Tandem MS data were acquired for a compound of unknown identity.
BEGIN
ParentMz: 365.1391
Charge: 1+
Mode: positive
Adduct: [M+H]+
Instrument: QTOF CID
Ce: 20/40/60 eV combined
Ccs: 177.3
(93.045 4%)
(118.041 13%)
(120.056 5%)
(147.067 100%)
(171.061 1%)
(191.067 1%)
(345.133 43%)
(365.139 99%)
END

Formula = C18H16F4N4
Rdbe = 11
Groups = aniline nitrogen, benzene ring, piperidine, pyrimidine, trifluoromethyl
Smiles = FC(F)(F)c1ccccc1C1(F)CCN(c2ncnc3[nH]ccc23)CC1
